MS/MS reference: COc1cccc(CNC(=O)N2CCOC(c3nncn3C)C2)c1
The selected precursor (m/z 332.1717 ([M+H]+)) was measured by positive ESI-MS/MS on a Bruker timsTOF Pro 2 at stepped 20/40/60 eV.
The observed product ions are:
mass | 84.056 | 86.060 | 91.055 | 98.072 | 121.066 | 169.109 | 195.088 | 332.172
Relative intensity | 15 | 20 | 23 | 21 | 68 | 69 | 55 | 100
annotation | C3H6N3+ | C4H8NO+ | C7H7+ | C4H8N3+ | C8H9O+ | C7H13N4O+ | C8H11N4O2+ | C16H22N5O3+
